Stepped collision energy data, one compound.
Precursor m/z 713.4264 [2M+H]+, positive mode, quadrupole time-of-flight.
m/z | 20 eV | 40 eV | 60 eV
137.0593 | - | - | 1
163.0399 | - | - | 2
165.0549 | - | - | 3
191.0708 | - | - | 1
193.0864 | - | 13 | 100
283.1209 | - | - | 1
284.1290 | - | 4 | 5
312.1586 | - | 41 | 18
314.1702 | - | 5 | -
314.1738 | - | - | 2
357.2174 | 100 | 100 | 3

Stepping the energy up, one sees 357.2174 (C21H29N2O3+) lose its lead to 193.0864 (C11H13O3+).
Fragments	357.2174 C21H29N2O3+, 312.1586 C19H22NO3+, 193.0864 C11H13O3+
Formula	C21H28N2O3
Name	N-{5-[(dimethylamino)methyl]-2-methylphenyl}-3,4-diethoxybenzamide
Smiles	CCOc1ccc(C(=O)Nc2cc(CN(C)C)ccc2C)cc1OCC
